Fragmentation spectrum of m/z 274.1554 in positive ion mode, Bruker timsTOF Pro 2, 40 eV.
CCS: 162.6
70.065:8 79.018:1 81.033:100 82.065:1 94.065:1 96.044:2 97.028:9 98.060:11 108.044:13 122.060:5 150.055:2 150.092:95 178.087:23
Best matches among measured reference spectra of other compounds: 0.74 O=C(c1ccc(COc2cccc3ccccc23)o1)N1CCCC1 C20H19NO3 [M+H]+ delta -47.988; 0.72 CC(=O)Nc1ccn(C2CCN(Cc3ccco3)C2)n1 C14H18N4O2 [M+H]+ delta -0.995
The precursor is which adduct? [M+H]+
Formula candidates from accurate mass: C8H19N9S (-1.1 ppm), C15H19N3O2 (+1.5 ppm), C12H23ClF3N (+3.7 ppm), C9H21F2N3O4 (-6.9 ppm), C8H16FN9O (+7.1 ppm); 12 CHNOPSFCl formulas within 10 ppm
From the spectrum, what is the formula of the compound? C15H19N3O2
Annotated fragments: 178.087 C10H12NO2+, 150.092 C9H12NO+, 108.044 C6H6NO+, 98.060 C5H8NO+, 81.033 C5H5O+
Anyone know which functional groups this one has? amide, pyrrolidine, furan, pyrazole
Annotated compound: 3,5-dimethyl-1-{[5-(pyrrolidine-1-carbonyl)furan-2-yl]methyl}-1H-pyrazole
Canonical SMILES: Cc1cc(C)n(Cc2ccc(C(=O)N3CCCC3)o2)n1
